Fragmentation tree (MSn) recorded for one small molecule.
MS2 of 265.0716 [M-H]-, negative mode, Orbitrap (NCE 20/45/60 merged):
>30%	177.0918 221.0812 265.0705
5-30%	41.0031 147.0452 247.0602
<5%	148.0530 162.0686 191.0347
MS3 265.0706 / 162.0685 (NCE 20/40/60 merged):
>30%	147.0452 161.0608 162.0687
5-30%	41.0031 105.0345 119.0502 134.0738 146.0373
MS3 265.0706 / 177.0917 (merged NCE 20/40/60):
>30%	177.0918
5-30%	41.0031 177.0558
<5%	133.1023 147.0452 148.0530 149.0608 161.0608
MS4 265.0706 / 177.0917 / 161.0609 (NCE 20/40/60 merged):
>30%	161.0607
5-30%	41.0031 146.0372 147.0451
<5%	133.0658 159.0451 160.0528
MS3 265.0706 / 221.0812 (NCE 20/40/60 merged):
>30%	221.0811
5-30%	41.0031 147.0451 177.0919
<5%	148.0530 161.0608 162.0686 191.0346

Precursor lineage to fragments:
C13H13O6-, minus C3H3O4 gives C10H10O2-
C13H13O6-, minus C2O4 gives C11H13O2-, minus CH4 gives C10H9O2-
C13H13O6-, minus CO2 gives C12H13O4-
FORMULA: C13H14O6
NP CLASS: Shikimates and Phenylpropanoids > Coumarins > Isocoumarins
NAME: Dihydrocitrinone
SMILES: Cc1c(O)c(C(=O)O)c(O)c2c1C(C)C(C)OC2=O
MAIN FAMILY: Trichocomaceae
